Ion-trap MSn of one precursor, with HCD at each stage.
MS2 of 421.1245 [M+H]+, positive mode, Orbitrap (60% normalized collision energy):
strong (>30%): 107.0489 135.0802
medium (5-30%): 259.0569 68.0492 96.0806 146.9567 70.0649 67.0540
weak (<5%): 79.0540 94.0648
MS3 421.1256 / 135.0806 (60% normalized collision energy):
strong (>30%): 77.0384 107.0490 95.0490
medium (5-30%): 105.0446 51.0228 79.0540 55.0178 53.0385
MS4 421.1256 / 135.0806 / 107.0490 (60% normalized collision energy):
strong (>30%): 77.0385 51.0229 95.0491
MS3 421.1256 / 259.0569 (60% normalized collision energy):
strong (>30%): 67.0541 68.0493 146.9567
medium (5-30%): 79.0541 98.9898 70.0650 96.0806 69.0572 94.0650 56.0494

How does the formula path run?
C20H25N2O4S2+, minus C11H14N2O3S2 gives C9H11O+, minus C2H4 gives C7H7O+
C20H25N2O4S2+, minus C10H10O2 gives C10H15N2O2S2+
Q: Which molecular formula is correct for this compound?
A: C20H24N2O4S2
Q: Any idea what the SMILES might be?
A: CCOc1ccc(CC(=O)N2CC3CC2CC3NS(=O)(=O)c2cccs2)cc1
